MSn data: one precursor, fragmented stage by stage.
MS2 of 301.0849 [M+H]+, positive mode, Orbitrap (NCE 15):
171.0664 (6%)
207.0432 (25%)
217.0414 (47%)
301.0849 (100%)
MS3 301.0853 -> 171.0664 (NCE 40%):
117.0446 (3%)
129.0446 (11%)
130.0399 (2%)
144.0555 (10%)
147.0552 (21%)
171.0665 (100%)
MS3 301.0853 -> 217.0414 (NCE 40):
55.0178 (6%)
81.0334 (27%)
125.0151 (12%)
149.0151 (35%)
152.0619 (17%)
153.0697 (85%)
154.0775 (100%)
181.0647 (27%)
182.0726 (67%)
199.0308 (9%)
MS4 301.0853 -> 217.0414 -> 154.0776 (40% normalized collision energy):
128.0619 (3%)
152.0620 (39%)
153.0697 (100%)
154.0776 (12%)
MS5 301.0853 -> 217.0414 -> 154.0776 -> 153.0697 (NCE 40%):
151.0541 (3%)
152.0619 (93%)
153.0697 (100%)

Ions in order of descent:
C15H14ClN4O+ -(C6H7ClO)-> C9H7N4+
C15H14ClN4O+ -(C2H4N4)-> C13H10ClO+ -(CClO)-> C12H10+ -(H)-> C12H9+
1. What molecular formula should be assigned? C15H13ClN4O
2. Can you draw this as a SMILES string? Clc1ccccc1C1CC(c2ccco2)n2ncnc2N1
